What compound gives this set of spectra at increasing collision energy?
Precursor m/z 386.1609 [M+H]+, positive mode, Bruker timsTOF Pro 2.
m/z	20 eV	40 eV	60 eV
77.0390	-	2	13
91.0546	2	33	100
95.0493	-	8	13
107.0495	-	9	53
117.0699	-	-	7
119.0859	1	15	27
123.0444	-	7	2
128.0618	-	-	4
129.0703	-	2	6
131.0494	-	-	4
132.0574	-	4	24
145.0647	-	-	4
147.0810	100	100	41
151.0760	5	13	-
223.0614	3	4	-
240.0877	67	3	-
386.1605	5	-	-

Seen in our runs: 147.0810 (C10H11O+) tops the low-energy scan, 91.0546 (C7H7+) tops the high-energy scan.
Question: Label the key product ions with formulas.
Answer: 240.0877 C11H14NO5+; 151.0760 C9H11O2+; 147.0810 C10H11O+; 132.0574 C9H8O+; 119.0859 C9H11+; 107.0495 C7H7O+; 95.0493 C6H7O+; 91.0546 C7H7+
Question: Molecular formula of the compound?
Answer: C21H23NO6
Question: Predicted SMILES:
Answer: CCOc1cc(C(=O)NC2CCCOc3ccccc32)ccc1OCC(=O)O
